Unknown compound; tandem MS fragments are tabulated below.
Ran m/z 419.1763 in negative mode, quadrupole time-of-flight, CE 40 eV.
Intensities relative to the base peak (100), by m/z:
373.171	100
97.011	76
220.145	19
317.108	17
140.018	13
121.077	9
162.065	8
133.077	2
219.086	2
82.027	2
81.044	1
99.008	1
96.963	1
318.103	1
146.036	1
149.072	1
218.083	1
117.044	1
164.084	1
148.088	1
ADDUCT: [M+HCOO]-
NEUTRAL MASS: 374.1776
PRECURSOR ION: C20H27N4O4S-
FRAGMENTS: 373.171 C19H25N4O2S-; 317.108 C15H17N4O2S-; 220.145 C12H18N3O-; 140.018 C6H6NOS-; 97.011 C5H5S-
NEUTRAL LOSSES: CH2O2 (formic acid from the adduct) to 373.171
FORMULA: C19H26N4O2S
RDBE: 9
GROUPS: amide; lactam; thiophene; pyrazole
SMILES: Cc1cc(C(=O)NCC2CC(=O)N(C(C)(C)C)C2c2cnn(C)c2)cs1
